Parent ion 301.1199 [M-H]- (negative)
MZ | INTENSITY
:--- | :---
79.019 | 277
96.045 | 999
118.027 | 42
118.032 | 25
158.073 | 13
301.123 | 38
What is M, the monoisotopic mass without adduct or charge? 302.1267. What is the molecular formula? C16H18N2O4. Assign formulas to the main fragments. 96.045 C5H6NO-; 79.019 C5H3O-. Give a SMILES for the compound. COc1ccccc1C(=O)NCCC(=O)NCc1ccco1. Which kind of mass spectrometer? Bruker timsTOF Pro 2. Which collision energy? 40 eV. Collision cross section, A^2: 171.3.
